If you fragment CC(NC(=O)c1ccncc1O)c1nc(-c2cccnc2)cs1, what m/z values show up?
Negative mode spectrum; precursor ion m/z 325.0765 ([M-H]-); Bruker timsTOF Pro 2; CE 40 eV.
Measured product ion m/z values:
ABUNDANT [> 30 %]: 134.0065	161.0181 [C8H5N2S-]
LESS ABUNDANT [5–30 %]: 94.0289 [C5H4NO-]
LOW ABUNDANCE [≤ 5 %]: 93.0213	163.0512 [C8H7N2O2-]	310.0522 [C15H10N4O2S-]
